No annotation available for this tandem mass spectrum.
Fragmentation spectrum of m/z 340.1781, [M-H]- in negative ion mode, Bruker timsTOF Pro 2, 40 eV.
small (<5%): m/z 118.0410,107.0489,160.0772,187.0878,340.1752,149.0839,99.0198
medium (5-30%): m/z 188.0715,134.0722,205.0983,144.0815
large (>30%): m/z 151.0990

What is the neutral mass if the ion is [M-H]-? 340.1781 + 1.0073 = 341.1854 Da.
Got 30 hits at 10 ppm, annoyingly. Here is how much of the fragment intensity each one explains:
C18H23N5O2 +0.6 ppm, 100%
C15H24FN5O3 -2.8 ppm, 100%
C13H24ClN9 +3.1 ppm, 99%
C16H28N3O3P -4.3 ppm, 100%
C15H27N5O2S -9.3 ppm, 100%
Result: C18H23N5O2 (+0.6 ppm, RDBE 10). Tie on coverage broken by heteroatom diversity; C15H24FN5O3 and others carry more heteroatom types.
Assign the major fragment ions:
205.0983 C11H13N2O2-, loss of C7H9N3
188.0715 C11H10NO2-, loss of C7H12N4
151.0990 C7H11N4-, loss of C11H11NO2
144.0815 C10H10N-, loss of C8H12N4O2
134.0722 C7H8N3-, loss of C11H14N2O2
118.0410 C6H4N3-, loss of C12H18N2O2
Fragmentation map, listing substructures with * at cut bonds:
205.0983 *N(*)C(=O)CNC(=O)c1ccc(C)c(C)c1
188.0715 *C(=O)CNC(=O)c1ccc(C)c(C)c1
151.0990 *N1CCCCC1c1nc[nH]n1
134.0722 *CCCCC(*)c1nc[nH]n1
Confirmed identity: 3,4-dimethyl-N-{2-oxo-2-[2-(1H-1,2,4-triazol-3-yl)piperidin-1-yl]ethyl}benzamide, C18H23N5O2, Cc1ccc(C(=O)NCC(=O)N2CCCCC2c2nc[nH]n2)cc1C
Stereo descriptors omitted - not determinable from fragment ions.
